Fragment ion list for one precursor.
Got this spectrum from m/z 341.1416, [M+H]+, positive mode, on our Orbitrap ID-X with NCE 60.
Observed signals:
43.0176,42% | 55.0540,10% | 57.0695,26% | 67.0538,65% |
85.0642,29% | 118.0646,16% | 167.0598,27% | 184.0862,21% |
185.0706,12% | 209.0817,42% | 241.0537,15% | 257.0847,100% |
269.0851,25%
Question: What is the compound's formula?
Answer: C18H20N4OS
Question: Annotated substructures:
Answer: aniline nitrogen; nitrile; thioether; benzene ring; pyrimidine
Question: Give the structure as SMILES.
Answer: CSc1nc(NCC2CCCO2)c(C#N)c(-c2ccc(C)cc2)n1
